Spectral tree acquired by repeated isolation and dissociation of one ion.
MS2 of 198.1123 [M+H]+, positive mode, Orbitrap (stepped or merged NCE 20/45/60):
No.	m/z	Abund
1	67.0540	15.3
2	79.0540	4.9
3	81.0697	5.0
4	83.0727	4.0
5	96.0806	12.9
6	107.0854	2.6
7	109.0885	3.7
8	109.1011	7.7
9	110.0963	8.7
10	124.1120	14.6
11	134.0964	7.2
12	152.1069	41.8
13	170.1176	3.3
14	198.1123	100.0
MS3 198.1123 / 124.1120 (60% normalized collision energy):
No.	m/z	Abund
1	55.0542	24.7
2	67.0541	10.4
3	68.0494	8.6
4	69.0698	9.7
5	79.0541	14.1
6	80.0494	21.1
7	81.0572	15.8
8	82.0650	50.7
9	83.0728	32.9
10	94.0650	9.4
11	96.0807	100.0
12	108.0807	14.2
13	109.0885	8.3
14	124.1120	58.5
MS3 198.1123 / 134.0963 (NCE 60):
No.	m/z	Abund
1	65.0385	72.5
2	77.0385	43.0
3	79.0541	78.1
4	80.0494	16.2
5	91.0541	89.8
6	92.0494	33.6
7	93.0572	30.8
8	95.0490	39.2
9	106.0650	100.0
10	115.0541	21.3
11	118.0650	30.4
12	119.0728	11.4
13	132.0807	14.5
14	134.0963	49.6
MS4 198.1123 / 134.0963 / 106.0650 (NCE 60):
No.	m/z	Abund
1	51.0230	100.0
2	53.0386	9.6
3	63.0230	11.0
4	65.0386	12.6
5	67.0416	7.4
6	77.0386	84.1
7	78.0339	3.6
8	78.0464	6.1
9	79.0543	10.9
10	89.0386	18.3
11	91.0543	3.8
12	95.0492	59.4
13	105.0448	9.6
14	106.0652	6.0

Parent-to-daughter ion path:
C10H16NO3+, minus C2H2O3 gives C8H14N+
C10H16NO3+, minus CH4O3 gives C9H12N+, minus C2H4 gives C7H8N+
Question: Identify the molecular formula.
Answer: C10H15NO3
Question: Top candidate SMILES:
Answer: O=C1CCCCC2(C(=O)O)CCCN12
